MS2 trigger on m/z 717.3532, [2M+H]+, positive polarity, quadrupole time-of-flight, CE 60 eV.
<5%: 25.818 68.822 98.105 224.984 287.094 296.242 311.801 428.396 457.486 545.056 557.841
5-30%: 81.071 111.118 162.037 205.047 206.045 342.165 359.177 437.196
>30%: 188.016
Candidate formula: C20H26N2O2S
2D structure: CCC(CC)C1CC(NC(=O)c2ccc(-c3cscn3)cc2)CCO1
